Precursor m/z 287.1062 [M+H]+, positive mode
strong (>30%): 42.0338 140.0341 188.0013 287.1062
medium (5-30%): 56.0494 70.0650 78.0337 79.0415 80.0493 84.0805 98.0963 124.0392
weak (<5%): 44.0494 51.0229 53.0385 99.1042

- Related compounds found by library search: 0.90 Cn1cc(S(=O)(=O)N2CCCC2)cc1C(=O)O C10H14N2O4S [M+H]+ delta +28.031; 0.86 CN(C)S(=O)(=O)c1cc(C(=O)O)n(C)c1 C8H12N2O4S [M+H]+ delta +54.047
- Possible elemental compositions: C12H18N2O4S (+0.7 ppm), C10H20F2N2OS2 (+1.4 ppm), C20H14O2 (-1.6 ppm), C11H16FN4O2P (-2.0 ppm), C14H20Cl2N2 (-5.0 ppm); 20 CHNOPSFCl formulas within 5 ppm
- Which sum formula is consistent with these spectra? C12H18N2O4S
- What's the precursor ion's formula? C12H19N2O4S+
- Loss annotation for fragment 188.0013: C6H13N
- Compound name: 1-METHYL-4-[(3-METHYLPIPERIDIN-1-YL)SULFONYL]-1H-PYRROLE-2-CARBOXYLIC ACID
- Inferred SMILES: CC1CCCN(S(=O)(=O)c2cc(C(=O)O)n(C)c2)C1
- Instrument: Orbitrap ID-X, MSn scans merged into one pseudo-MS2
- Which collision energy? stepped or merged NCE 20/30/40/60
